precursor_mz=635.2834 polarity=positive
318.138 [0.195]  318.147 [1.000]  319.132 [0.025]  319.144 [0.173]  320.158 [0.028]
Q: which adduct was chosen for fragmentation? [2M+H]+. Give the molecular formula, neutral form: C16H19N3O4. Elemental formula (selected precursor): C32H39N6O8+. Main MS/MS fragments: 318.147 C16H20N3O4+. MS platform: Bruker timsTOF Pro 2. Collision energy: 20 eV. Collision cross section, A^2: 278.2.
